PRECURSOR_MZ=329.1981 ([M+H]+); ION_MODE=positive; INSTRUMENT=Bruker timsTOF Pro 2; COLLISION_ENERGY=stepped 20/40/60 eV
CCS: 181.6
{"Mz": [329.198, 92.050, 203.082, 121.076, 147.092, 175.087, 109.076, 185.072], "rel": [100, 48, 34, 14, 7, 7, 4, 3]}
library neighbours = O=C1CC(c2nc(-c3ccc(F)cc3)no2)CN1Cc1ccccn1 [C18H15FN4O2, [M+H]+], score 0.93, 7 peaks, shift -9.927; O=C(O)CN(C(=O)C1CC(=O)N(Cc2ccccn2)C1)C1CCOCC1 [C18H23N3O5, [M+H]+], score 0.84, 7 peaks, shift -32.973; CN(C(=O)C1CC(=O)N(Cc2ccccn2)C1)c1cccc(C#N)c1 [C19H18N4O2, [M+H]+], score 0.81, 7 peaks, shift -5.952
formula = C18H24N4O2
smiles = CC(C)(C)CCc1noc(C2CC(=O)N(Cc3ccccn3)C2)n1
name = 4-[3-(3,3-dimethylbutyl)-1,2,4-oxadiazol-5-yl]-1-[(pyridin-2-yl)methyl]pyrrolidin-2-one
